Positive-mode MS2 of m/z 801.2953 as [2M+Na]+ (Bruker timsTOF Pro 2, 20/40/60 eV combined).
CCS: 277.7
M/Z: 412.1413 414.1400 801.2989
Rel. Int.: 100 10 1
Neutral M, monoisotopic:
389.1522
Neutral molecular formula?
C18H23N5O3S
